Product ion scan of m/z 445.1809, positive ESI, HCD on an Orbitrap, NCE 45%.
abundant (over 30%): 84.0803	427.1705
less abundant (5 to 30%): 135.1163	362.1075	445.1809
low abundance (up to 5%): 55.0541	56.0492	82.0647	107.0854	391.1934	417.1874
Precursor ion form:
[M+H]+
Formula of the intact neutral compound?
C25H30Cl2N2O
Tentative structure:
OC(c1cc(C23CC4CC(CC(C4)C2)C3)nc2c(Cl)cc(Cl)cc12)C1CCCCN1
